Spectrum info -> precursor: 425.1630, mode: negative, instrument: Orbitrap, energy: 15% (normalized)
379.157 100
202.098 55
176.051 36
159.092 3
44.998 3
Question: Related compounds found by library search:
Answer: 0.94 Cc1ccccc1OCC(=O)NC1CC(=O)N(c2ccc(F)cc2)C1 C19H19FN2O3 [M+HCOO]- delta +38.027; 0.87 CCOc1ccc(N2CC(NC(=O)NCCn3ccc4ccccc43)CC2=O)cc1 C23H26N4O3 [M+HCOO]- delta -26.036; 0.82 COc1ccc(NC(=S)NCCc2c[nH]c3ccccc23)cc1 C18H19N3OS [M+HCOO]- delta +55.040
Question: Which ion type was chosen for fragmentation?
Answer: [M+HCOO]-
Question: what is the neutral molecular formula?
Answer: C21H21FN4O2
Question: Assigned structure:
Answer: O=C(NCCc1c[nH]c2ccccc12)NC1CC(=O)N(c2ccc(F)cc2)C1
